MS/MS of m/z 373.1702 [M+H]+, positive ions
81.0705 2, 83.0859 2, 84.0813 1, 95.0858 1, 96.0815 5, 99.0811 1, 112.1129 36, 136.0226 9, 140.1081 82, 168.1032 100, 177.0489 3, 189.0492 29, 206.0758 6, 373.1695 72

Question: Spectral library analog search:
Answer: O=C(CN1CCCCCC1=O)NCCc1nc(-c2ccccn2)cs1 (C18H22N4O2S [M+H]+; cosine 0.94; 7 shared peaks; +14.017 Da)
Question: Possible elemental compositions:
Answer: C19H24N4O2S (+2.5 ppm), C12H24F3N6O2P (-5.7 ppm), C13H27Cl2FN6O (+5.9 ppm); 82 CHNOPSFCl formulas within 10 ppm
Question: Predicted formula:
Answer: C19H24N4O2S
Question: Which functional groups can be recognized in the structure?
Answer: amide, lactam, pyridine, thiazole
Question: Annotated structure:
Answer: O=C(CN1CCCCCCC1=O)NCCc1nc(-c2ccccn2)cs1
Question: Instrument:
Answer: Bruker timsTOF Pro 2
Question: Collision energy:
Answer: 20/40/60 eV combined
Question: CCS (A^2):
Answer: 183.8
